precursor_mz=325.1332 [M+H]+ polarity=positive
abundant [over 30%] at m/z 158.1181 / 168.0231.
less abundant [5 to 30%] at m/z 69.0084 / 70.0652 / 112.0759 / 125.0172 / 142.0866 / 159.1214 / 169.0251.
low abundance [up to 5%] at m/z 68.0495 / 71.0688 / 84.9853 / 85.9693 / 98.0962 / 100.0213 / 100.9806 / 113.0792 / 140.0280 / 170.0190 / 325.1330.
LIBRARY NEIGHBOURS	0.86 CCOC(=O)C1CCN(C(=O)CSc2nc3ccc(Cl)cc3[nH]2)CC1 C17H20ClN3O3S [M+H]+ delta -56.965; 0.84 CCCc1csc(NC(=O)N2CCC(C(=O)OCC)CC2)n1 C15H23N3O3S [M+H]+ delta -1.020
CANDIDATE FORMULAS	C14H20N4O3S (+1.0 ppm), C12H22FN2O5P (+2.7 ppm), C13H24O7S (+5.1 ppm), C12H19F3N4OS (+8.5 ppm); 49 CHNOPSFCl formulas within 10 ppm
FORMULA	C14H20N4O3S
SMILES	CCOC(=O)CCN(C(=O)Nc1nnc(C2CC2)s1)C1CC1
INSTRUMENT	Bruker timsTOF Pro 2
COLLISION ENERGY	20/40/60 eV combined
CCS	177.4
